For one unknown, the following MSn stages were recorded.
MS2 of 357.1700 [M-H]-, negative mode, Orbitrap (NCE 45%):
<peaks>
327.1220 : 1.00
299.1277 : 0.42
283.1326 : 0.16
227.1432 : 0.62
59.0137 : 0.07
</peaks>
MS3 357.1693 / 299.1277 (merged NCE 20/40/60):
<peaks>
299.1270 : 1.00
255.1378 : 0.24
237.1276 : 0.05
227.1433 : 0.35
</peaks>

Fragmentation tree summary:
C21H25O5-, minus C3H6O gives C18H19O4-
Question: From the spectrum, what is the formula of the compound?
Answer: C21H26O5
Question: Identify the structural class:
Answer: Cyclic diarylheptanoids
Question: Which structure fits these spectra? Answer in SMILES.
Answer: COc1c2cc(c(O)c1OC)-c1cc(ccc1O)CCC(O)CCCC2
